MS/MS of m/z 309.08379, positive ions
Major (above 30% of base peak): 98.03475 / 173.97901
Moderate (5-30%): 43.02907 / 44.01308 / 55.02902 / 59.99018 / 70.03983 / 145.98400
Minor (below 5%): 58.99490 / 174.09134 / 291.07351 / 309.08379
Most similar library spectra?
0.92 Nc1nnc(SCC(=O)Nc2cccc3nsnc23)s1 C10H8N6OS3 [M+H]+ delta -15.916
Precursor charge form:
[M+H]+
Candidate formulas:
C13H16N4OS2 (-0.1 ppm), C10H14F2N4O3S (+3.4 ppm), C7H14Cl2N10 (-4.8 ppm), C15H17ClN2OS (+4.9 ppm); 36 CHNOPSFCl formulas within 5 ppm
Formula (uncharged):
C13H16N4OS2
The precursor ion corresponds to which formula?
C13H17N4OS2+
In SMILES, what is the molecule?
CCc1cccc(C)c1NC(=O)CSc1nnc(N)s1
Instrument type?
Orbitrap ID-X, MSn scans merged into one pseudo-MS2
Collision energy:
NCE 20/30/40/60 merged
